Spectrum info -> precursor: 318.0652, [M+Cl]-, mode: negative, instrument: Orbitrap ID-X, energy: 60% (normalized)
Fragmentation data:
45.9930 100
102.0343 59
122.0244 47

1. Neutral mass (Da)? 283.0957
2. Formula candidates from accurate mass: C15H13N3O3 (+0.4 ppm), C8H19ClN5O2P (-2.4 ppm), C12H14FN3O4 (-3.7 ppm), C9H14N7O2P (+4.0 ppm), C10H13F4N3O2 (+5.0 ppm); 14 CHNOPSFCl formulas within 5 ppm
3. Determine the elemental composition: C15H13N3O3
4. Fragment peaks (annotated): 122.0244 C6H4NO2-, 102.0343 C7H4N-, 45.9930 NO2-
5. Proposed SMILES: CN1C(=O)c2ccccc2NC1c1ccc([N+](=O)[O-])cc1
